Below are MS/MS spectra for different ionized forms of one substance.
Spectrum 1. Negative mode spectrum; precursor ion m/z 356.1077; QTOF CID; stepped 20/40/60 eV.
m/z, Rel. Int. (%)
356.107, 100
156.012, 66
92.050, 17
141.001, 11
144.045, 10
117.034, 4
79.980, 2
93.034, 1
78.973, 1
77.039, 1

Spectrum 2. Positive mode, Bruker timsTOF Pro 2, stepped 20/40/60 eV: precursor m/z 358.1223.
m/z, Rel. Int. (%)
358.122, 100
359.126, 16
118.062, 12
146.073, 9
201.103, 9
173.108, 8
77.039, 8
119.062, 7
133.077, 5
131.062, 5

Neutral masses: 357.1150 from 356.1077 as [M-H]-; 357.1150 from 358.1223 as [M+H]+.
{"formula": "C18H19N3O3S", "fragments": "from the [M+H]+ precursor, 201.103 C12H13N2O+; 173.108 C11H13N2+; 146.073 C8H8N3+; 133.077 C8H9N2+; 77.039 C6H5+", "smiles": "O=C1CC(NS(=O)(=O)c2ccccc2)C(c2cccnc2)N1C1CC1"}
